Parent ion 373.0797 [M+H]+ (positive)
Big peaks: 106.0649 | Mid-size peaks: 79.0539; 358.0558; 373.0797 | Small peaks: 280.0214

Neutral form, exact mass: 372.0715. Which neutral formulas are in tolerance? C15H21N2O3PS2 (-1.9 ppm), C17H22ClO3PS (+2.3 ppm), C17H16N4O2S2 (+2.6 ppm); 83 CHNOPSFCl formulas within 5 ppm. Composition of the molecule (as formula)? C17H16N4O2S2. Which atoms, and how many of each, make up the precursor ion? C17H17N4O2S2+. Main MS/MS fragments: 358.0558 C16H14N4O2S2+, 280.0214 C11H10N3O2S2+, 106.0649 C7H8N+, 79.0539 C6H7+. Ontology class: Organoheterocyclic compounds / Thienopyrroles. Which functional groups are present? aniline nitrogen; benzene ring; thiophene. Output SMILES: O=c1c2c(cnn1Cc1cccc(N)c1)c1sc([S+](C)[O-])cc1n2C. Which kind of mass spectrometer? Orbitrap ID-X. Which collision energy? NCE 15/20/60 merged.
